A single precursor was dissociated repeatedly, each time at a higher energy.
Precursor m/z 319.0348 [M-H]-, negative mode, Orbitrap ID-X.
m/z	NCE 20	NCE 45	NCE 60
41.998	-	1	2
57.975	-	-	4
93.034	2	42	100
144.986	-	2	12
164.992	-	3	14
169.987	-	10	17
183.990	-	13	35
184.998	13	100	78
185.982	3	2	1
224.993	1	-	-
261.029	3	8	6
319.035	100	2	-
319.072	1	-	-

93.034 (C6H5O-) becomes the base peak at high energy, while 319.035 (C15H9F2N2O2S-) holds that role at low energy.
1. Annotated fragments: 184.998 C7H3F2N2S-; 183.990 C7H2F2N2S-; 169.987 C7H2F2NS-; 164.992 C7H2FN2S-; 144.986 C7HN2S-; 93.034 C6H5O-
2. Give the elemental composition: C15H10F2N2O2S
3. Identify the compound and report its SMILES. c1cccc(OCC(=O)Nc2nc3c(F)cc(F)cc3s2)c1
